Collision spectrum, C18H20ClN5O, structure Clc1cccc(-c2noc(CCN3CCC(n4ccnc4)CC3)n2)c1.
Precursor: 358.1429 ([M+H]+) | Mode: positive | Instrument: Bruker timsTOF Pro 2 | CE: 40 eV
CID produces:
strong (>30%): 179.001 [C8H4ClN2O+] 165.022 [C8H6ClN2+] 96.082 [C6H10N+]
medium (5-30%): 290.106 [C15H17ClN3O+] 207.033 [C10H8ClN2O+] 139.087 111.000 [C6H4Cl+]
weak (<5%): 164.118 [C9H14N3+]
Collision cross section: 180.2
